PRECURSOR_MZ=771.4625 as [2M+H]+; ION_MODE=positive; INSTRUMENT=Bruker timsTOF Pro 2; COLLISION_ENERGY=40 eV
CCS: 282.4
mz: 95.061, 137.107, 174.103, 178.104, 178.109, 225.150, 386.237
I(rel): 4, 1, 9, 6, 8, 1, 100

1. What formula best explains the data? C21H28FN5O
2. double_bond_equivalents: 10
3. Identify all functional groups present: amide, tertiary amine, benzene ring, pyrrolidine, aryl fluoride
4. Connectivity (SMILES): CC(C)c1nnc2n1CC(NC(=O)C1CCCN1Cc1ccc(F)cc1)CC2
